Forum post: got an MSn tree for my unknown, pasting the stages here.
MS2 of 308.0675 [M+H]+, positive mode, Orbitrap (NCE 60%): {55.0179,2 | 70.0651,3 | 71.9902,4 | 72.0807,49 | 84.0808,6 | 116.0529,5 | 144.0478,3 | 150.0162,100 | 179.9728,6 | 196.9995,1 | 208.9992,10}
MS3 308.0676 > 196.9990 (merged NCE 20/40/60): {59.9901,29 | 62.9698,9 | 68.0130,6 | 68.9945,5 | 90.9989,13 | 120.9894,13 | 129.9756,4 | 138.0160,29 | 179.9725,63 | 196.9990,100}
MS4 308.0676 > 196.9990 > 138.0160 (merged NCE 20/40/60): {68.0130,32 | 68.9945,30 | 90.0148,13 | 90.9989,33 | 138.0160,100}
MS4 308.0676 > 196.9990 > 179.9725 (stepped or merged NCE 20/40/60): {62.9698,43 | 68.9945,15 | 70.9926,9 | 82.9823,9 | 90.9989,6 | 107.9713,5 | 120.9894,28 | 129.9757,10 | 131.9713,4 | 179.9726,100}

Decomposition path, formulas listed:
C11H13F3N3O2S+ -(C6H9NO)-> C5H4F3N2OS+ -(CHNS)-> C4H3F3NO+
C11H13F3N3O2S+ -(C6H9NO)-> C5H4F3N2OS+ -(H3N)-> C5HF3NOS+
- Suggest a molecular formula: C11H12F3N3O2S
- Structural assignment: O=C(CSc1nc(=O)cc(C(F)(F)F)[nH]1)N1CCCC1
